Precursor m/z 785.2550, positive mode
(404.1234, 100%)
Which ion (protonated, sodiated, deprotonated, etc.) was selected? [2M+Na]+
Elemental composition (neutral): C20H19N3O5
Instrument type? Bruker timsTOF Pro 2
CE: 40 eV
CCS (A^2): 261.9
